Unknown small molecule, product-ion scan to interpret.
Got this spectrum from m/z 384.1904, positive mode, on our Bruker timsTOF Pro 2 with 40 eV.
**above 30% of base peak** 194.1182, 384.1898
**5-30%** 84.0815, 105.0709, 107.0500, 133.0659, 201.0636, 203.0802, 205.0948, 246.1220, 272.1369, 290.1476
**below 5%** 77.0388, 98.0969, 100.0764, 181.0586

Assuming [M+H]+, what neutral mass results? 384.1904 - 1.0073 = 383.1831 Da.
Elemental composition C19H24F3N3O2 (+2.8 ppm, RDBE 8), picked from 68 formulas within 10 ppm.
The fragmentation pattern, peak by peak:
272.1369 C13H17F3N3+, loss of C6H8O2
205.0948 C9H12F3N2+, loss of C10H13NO2
203.0802 C9H10F3N2+, loss of C10H15NO2
201.0636 C9H8F3N2+, loss of C10H17NO2
194.1182 C11H16NO2+, loss of C8H9F3N2
The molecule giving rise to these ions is CN(CC(O)COc1ccccc1)CC1CCc2nc(C(F)(F)F)cn2C1 (C19H24F3N3O2).
Note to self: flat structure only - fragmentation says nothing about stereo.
